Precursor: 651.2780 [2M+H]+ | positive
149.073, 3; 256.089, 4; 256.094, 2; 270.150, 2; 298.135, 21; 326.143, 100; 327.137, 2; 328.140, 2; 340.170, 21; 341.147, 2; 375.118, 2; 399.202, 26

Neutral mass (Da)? 325.1350. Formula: C14H17F2N5O2. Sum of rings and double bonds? 8. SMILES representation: COc1ccc(C(=O)N(CC(F)F)C(C)C)cc1-n1cnnn1. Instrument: Bruker timsTOF Pro 2. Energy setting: 20 eV. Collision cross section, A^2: 239.7.
